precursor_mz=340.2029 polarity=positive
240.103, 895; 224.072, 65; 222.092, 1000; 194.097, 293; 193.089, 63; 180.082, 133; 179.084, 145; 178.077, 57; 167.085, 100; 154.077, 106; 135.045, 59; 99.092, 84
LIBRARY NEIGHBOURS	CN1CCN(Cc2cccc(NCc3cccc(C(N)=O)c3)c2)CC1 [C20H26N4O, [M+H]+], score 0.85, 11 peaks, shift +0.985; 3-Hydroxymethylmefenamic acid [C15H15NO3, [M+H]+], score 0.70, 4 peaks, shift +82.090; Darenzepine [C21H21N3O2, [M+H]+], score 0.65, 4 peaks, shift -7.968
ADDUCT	[M+H]+
NEUTRAL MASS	339.1947
FORMULA	C20H25N3O2
FRAGMENTS	240.103 C15H14NO2+, 222.092 C15H12NO+, 194.097 C14H12N+
GROUPS	carboxylic acid; tertiary amine; aniline nitrogen; benzene ring; piperazine
SMILES	c1cc(CNc2cccc(CN3CCN(C)CC3)c2)cc(C(=O)O)c1
INSTRUMENT	Bruker timsTOF Pro 2
COLLISION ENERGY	40 eV
CCS	175.4
